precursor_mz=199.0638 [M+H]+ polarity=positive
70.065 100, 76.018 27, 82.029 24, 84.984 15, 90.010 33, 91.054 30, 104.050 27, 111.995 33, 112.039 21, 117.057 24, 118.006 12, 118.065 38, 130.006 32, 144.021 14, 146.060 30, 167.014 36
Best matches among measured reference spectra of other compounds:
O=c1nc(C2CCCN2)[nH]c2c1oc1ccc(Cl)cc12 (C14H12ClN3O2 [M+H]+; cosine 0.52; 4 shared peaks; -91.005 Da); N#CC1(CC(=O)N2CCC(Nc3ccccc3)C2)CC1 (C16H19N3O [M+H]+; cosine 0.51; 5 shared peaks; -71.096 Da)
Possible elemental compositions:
C5H12FN2O3P (-2.2 ppm), C9H11ClN2O (+2.7 ppm), C6H12ClFN2O2 (-3.1 ppm), C8H11N2O2P (+3.6 ppm); 5 CHNOPSFCl formulas within 5 ppm
Anyone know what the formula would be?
C9H11ClN2O
Mass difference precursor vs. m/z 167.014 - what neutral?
CH6N
Detected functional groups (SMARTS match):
secondary amine; pyridine; aryl chloride
Suggested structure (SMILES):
Clc1ccc(OCC2CCN2)cn1
Structure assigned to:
Tebanicline
Instrument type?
Orbitrap ID-X
Collision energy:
60% (normalized)
